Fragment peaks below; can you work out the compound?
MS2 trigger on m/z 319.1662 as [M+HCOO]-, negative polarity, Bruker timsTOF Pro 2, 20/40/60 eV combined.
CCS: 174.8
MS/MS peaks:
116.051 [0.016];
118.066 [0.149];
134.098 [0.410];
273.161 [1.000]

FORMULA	C16H22N2O2
SMILES	CC(C)C(C(=O)NC1CC2CCC1O2)c1cccnc1
